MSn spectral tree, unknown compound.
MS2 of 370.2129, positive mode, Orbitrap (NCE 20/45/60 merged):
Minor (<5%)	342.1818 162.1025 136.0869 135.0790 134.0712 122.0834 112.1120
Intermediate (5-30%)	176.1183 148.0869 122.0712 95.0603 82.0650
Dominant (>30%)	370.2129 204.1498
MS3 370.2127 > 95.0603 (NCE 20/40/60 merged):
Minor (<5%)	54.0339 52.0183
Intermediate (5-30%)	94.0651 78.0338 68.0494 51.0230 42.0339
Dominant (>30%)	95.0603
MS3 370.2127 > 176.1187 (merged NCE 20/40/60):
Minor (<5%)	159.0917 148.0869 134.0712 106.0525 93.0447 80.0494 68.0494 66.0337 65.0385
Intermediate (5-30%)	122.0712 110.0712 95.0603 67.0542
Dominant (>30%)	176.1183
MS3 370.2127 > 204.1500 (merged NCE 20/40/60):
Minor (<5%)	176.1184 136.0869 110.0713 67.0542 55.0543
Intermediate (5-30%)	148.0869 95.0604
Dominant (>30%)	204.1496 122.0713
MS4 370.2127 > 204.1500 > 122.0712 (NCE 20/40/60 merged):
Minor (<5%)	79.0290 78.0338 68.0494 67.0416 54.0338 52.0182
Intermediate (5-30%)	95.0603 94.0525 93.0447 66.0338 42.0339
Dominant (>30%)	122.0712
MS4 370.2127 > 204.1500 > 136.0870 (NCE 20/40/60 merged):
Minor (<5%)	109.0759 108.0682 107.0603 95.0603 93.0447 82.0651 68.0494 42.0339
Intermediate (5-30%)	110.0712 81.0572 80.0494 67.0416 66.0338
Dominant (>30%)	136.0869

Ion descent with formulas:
C21H28N3O3+ -(C16H21NO3)-> C5H7N2+
C21H28N3O3+ -(C11H14O3)-> C10H14N3+
C21H28N3O3+ -(C9H10O3)-> C12H18N3+ -(C6H10)-> C6H8N3+
C21H28N3O3+ -(C9H10O3)-> C12H18N3+ -(C5H8)-> C7H10N3+
Which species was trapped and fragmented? [M+H]+
Anyone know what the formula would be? C21H27N3O3
Assigned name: Pirodavir
Structure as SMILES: CCOC(=O)c1ccc(OCCC2CCN(c3ccc(C)nn3)CC2)cc1
